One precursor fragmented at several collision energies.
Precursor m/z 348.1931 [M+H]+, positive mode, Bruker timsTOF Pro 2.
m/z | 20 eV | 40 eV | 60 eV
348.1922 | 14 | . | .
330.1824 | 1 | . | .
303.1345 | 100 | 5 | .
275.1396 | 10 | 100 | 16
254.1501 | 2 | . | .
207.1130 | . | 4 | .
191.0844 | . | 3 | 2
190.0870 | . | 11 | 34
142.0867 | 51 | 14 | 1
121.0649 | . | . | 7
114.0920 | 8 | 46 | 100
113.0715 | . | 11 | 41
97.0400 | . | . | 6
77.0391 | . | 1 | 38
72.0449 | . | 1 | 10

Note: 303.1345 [C16H19N2O4+] is the top peak at low CE, replaced by 114.0920 [C6H12NO+] once the energy is high.
1. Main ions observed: 303.1345 C16H19N2O4+, 275.1396 C15H19N2O3+, 190.0870 C11H12NO2+, 142.0867 C7H12NO2+, 114.0920 C6H12NO+, 113.0715 C5H9N2O+, 77.0391 C6H5+, 72.0449 C3H6NO+
2. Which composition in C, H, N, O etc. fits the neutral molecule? C18H25N3O4
3. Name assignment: phenyl 4-[4-(ethylcarbamoyl)butanoyl]piperazine-1-carboxylate
4. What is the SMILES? CCNC(=O)CCCC(=O)N1CCN(C(=O)Oc2ccccc2)CC1
